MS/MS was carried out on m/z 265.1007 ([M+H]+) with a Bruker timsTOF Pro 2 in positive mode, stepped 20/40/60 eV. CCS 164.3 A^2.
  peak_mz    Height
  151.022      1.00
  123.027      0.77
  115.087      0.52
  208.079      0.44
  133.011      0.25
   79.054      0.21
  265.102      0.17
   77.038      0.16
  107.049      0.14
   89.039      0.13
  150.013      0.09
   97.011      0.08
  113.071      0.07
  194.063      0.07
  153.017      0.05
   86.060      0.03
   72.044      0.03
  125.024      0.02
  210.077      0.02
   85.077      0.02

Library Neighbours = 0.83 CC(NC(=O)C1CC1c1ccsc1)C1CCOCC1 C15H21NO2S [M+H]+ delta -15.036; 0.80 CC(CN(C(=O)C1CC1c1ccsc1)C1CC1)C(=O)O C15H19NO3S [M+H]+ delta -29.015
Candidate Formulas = C13H16N2O2S (+0.7 ppm), C10H17FN2O3S (-3.7 ppm), C8H16F4N2OS (+5.6 ppm), C10H15ClF2N4 (-7.2 ppm); 25 CHNOPSFCl formulas within 10 ppm
Formula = C13H16N2O2S
Fragments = 208.079 C11H14NOS+, 151.022 C8H7OS+, 150.013 C8H6OS+, 133.011 C8H5S+, 123.027 C7H7S+, 115.087 C5H11N2O+, 107.049 C7H7O+, 97.011 C5H5S+
Groups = amide, lactam, piperazine, thiophene
Smiles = CN1CCN(C(=O)C2CC2c2ccsc2)CC1=O
